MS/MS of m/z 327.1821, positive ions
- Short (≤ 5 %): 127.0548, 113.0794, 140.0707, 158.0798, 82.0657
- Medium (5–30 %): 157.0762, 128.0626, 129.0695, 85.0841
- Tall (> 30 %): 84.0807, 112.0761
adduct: [M+H]+
neutral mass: 326.1743
candidate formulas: C18H22N4O2 (+1.7 ppm), C13H23ClN8 (+4.3 ppm), C15H26N4O2S (-8.7 ppm), C18H27FO2S (+9.9 ppm); 34 CHNOPSFCl formulas within 10 ppm
formula: C18H22N4O2
fragments: 157.0762 C10H9N2+, 112.0761 C6H10NO+, 84.0807 C5H10N+
diagnostic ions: 84.0807 = tetrahydropyridinium (piperidine type)
groups: amide; lactam; benzene ring; pyrazole
smiles: CN(Cc1cc(-c2ccccc2)[nH]n1)C(=O)CN1CCCCC1=O
instrument: Bruker timsTOF Pro 2
collision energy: 60 eV
ccs: 179.2
